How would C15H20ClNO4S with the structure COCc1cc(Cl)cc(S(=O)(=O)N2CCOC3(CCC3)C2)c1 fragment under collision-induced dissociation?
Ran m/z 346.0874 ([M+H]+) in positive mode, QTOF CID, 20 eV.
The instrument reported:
(96.0812,24) [C6H10N+], (110.0967,12) [C7H12N+], (124.0761,14) [C7H10NO+], (126.0919,18) [C7H12NO+], (127.0996,100) [C7H13NO+], (142.0868,20), (248.0148,30) [C9H11ClNO3S+], (262.0306,36) [C10H13ClNO3S+], (280.0408,11) [C10H15ClNO4S+], (346.0871,32) [C15H21ClNO4S+]
